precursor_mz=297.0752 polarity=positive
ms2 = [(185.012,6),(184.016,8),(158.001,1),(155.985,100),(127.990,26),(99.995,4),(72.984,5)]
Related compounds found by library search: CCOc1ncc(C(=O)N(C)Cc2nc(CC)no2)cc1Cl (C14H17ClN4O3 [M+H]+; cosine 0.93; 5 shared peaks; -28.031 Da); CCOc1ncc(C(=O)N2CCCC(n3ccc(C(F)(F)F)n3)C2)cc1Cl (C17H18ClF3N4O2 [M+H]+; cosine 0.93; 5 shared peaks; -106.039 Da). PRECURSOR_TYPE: [M+H]+. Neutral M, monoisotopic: 296.0676. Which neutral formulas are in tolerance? C12H13ClN4O3 (+1.0 ppm), C18H13FOS (+2.7 ppm), C13H8N6O3 (+7.2 ppm), C15H17FOS2 (-8.7 ppm); 57 CHNOPSFCl formulas within 10 ppm. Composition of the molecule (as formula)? C12H13ClN4O3. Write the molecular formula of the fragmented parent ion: C12H14ClN4O3+. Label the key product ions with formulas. 184.016 C8H7ClNO2+, 155.985 C6H3ClNO2+, 127.990 C5H3ClNO+. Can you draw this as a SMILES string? CCOc1ncc(C(=O)NCc2noc(C)n2)cc1Cl. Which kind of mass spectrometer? Bruker timsTOF Pro 2. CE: 40 eV. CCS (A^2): 170.3.
